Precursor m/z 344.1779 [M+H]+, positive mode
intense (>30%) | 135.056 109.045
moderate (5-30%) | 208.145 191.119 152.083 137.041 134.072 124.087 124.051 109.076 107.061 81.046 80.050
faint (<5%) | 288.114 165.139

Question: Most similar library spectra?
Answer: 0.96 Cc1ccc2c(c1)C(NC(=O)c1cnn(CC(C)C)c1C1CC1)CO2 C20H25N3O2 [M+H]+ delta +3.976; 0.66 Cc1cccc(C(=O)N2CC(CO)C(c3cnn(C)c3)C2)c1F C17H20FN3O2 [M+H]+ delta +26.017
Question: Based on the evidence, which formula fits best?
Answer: C19H22FN3O2
Question: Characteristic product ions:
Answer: 109.045 = fluorobenzyl
Question: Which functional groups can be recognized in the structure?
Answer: amide, benzene ring, pyrazole, aryl fluoride
Question: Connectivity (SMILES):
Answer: CC(C)Cn1ncc(C(=O)NC2COc3cccc(F)c32)c1C1CC1
Question: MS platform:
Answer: Bruker timsTOF Pro 2
Question: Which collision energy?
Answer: 40 eV
Question: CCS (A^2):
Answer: 186.0
